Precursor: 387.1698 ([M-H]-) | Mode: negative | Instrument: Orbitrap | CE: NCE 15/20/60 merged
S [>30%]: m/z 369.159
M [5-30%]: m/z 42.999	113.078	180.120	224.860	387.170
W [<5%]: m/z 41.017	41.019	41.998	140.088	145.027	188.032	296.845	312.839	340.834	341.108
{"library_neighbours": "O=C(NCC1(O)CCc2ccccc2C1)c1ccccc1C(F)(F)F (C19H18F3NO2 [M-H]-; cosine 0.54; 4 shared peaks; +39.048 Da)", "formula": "C17H24BF3N2O4", "fragments": "369.159 C17H21BF3N2O3-, 113.078 C5H10BO2-", "smiles": "CC(C)CC(NC(=O)C(C)(C)NC(=O)c1ccccc1C(F)(F)F)B(O)O"}
